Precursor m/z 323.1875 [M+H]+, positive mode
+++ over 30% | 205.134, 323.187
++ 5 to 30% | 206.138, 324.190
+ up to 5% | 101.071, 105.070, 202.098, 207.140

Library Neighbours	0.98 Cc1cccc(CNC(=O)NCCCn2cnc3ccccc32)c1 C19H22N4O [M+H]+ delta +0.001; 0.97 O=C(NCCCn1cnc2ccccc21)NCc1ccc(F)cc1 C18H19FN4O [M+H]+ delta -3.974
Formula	C19H22N4O
Smiles	Cc1ccccc1CNC(=O)NCCCn1cnc2ccccc21
Instrument	Bruker timsTOF Pro 2
Collision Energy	20 eV
Ccs	170.8
